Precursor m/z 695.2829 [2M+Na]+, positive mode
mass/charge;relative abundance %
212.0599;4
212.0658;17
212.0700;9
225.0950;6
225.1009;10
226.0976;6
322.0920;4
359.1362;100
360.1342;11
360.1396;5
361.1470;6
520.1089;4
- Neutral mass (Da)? 336.1474
- Proposed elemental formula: C20H20N2O3
- Tentative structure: CN(C(=O)CCc1ccc2[nH]ccc2c1)C(C(=O)O)c1ccccc1
- Which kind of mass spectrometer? Bruker timsTOF Pro 2
- Which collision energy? 40 eV
- CCS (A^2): 244.6
